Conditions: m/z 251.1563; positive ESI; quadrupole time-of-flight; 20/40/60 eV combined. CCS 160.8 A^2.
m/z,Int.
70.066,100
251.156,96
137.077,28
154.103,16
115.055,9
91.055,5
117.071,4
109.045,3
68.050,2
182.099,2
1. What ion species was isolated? [M+H]+
2. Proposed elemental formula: C14H19FN2O
3. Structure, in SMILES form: Cc1cc(CCNC(=O)C2CCCN2)ccc1F
4. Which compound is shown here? N-[2-(4-fluoro-3-methylphenyl)ethyl]pyrrolidine-2-carboxamide
